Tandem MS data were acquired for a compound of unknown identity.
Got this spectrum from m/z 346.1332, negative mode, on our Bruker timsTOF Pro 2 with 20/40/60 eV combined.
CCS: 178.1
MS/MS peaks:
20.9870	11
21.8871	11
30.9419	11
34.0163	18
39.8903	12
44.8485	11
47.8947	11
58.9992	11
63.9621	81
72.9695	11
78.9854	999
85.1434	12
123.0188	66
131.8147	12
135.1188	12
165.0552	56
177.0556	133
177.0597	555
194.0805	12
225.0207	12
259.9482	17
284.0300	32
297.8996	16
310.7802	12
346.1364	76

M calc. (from [M+HCOO]-): 346.1332 - 44.9982 = 301.1350 Da
Taking C14H23NO4S from the 30 candidates at 10 ppm (+0.7 ppm error, RDBE 4).
Fragment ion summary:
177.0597 C7H13O3S-, loss of C8H11NO3
78.9854 CH3O2S-, loss of C14H21NO4
63.9621 O2S-, loss of C15H24NO4
Result: 1-{[(3-ethyl-5-methyl-1,2-oxazol-4-yl)methanesulfonyl]methyl}cyclohexan-1-ol | C14H23NO4S | C1(O)(CS(=O)(=O)Cc2c(CC)noc2C)CCCCC1
